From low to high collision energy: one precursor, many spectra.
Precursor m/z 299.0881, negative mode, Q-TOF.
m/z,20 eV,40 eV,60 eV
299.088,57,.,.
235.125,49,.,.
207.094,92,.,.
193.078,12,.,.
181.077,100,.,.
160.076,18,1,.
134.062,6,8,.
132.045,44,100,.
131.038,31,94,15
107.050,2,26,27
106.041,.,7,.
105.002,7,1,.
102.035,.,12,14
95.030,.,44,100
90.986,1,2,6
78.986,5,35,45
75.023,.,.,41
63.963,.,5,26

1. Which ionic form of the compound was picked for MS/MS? [M-H]-
2. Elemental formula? C13H17FN2O3S
3. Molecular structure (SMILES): O=C(CN1CCS(=O)(=O)CC1)NCc1ccccc1F
